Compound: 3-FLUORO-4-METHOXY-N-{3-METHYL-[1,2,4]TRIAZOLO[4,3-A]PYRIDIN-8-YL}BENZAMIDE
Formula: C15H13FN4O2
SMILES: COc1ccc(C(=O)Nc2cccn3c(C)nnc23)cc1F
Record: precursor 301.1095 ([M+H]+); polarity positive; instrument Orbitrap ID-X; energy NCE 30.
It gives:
strong (>30%): 283.0990 [C15H12FN4O+] 153.0344 [C8H6FO2+]
medium (5-30%): 301.1095 [C15H14FN4O2+] 268.0755 [C14H9FN4O+] 242.0723
weak (<5%): 252.0804 [C14H9FN4+]
